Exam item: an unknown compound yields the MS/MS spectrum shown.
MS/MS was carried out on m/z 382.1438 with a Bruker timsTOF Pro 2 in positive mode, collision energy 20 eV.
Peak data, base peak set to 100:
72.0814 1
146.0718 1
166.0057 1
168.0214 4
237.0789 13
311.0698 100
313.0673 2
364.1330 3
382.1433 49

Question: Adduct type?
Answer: [M+H]+
Question: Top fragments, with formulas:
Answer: 311.0698 C16H12ClN4O+; 237.0789 C12H14ClN2O+; 168.0214 C8H7ClNO+
Question: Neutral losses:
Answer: C4H9N (pyrrolidine) to 311.0698
Question: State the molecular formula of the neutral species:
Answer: C20H20ClN5O
Question: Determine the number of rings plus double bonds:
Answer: 13
Question: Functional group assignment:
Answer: amide, aniline nitrogen, benzene ring, pyrrolidine, aryl chloride
Question: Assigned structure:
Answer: O=C(c1cc(Cl)ccc1NCc1ncnn1-c1ccccc1)N1CCCC1
